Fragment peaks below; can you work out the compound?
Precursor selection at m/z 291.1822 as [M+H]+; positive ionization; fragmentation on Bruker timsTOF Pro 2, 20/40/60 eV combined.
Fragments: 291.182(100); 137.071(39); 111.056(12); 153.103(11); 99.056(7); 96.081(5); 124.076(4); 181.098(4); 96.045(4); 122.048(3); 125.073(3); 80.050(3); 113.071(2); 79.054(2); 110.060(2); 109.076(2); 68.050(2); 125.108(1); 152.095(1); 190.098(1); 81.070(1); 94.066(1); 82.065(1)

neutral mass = 290.1743
precursor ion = C15H23N4O2+
fragments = 153.103 C8H13N2O+; 137.071 C7H9N2O+; 124.076 C7H10NO+; 111.056 C5H7N2O+; 96.081 C6H10N+
formula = C15H22N4O2
rdbe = 7
groups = amide, lactam, piperidine, pyrazole
smiles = Cc1nn(C)c(C)c1C(=O)N1CCCC2C(=O)N(C)CC21
